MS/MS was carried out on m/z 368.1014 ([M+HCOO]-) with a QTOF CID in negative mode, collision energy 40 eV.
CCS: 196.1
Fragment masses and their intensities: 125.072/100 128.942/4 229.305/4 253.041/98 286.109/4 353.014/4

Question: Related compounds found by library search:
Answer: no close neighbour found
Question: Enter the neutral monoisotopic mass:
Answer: 323.1037
Question: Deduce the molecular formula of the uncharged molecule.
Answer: C15H18ClN3O3
Question: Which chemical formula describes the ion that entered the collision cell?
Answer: C16H19ClN3O5-
Question: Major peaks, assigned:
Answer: 125.072 C6H9N2O-
Question: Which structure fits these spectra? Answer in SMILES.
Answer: COc1ccc(Cl)cc1CNC(=O)N1CC(=O)N(C2CC2)C1
Question: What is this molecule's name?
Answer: N-[(5-chloro-2-methoxyphenyl)methyl]-3-cyclopropyl-4-oxoimidazolidine-1-carboxamide
